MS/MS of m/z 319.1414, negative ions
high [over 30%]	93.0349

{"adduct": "[M+HCOO]-", "formula": "C14H18N4O2", "smiles": "Cn1nccc1CNC(=O)NCCOc1ccccc1", "name": "3-[(1-methyl-1H-pyrazol-5-yl)methyl]-1-(2-phenoxyethyl)urea", "instrument": "Bruker timsTOF Pro 2", "collision_energy": "60 eV", "ccs": "180.6"}
